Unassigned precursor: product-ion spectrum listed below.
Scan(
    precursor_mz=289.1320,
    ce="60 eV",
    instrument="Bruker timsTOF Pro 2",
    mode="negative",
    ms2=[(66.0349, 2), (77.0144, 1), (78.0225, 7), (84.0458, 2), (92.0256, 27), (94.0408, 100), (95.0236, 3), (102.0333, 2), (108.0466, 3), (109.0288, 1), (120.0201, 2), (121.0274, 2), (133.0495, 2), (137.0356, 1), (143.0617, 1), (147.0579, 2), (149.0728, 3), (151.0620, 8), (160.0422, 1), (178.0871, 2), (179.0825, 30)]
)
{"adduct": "[M-H]-", "formula": "C14H18N4O3", "rdbe": "8", "smiles": "CNC(=O)c1ccc(NC(=O)C2CCOC2C2CC2)nn1", "name": "rac-6-[(2R,3S)-2-cyclopropyloxolane-3-amido]-N-methylpyridazine-3-carboxamide"}
